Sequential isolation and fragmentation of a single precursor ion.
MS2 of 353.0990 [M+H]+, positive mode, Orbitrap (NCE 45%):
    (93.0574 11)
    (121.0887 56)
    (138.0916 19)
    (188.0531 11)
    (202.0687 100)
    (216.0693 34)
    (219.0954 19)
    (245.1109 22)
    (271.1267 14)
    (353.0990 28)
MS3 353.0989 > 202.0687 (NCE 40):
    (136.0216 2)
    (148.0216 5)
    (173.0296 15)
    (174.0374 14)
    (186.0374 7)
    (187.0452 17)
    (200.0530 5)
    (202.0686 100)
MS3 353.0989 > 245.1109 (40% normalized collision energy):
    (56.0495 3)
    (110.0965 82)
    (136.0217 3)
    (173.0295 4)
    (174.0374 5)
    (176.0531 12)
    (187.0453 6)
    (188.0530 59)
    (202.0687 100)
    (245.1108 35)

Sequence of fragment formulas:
C16H21N2O3S2+ -(C4H9NO3S)-> C12H12NS+
C16H21N2O3S2+ -(C2H4O3S)-> C14H17N2S+
formula: C16H20N2O3S2
smiles: S1(=O)(=O)CC(O)C(N2CCC(c3nc4ccccc4s3)CC2)C1
